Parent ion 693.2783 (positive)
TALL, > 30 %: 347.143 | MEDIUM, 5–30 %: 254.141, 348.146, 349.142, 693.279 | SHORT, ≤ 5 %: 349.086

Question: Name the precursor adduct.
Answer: [2M+H]+
Question: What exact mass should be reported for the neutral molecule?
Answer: 346.1351
Question: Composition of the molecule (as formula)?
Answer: C18H22N2O3S
Question: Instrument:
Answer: Bruker timsTOF Pro 2
Question: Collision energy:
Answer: 20 eV
Question: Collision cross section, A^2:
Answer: 246.9
